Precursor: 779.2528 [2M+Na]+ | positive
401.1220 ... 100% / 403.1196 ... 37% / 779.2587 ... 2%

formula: C17H22ClF3N2O2
instrument: Bruker timsTOF Pro 2
collision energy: 20/40/60 eV combined
ccs: 258.6
